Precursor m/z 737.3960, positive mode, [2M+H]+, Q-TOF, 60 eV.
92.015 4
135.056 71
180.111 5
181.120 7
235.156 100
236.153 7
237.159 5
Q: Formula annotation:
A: C19H24N6O2
Q: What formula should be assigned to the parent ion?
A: C38H49N12O4+
Q: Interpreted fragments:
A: 236.153 C11H18N5O+, 235.156 C12H19N4O+, 135.056 C7H7N2O+, 92.015 C5H2NO+
Q: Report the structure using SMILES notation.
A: Cc1ccc(NC(=O)N2CCOC(c3ccnc(N4CCCC4)n3)C2)cn1
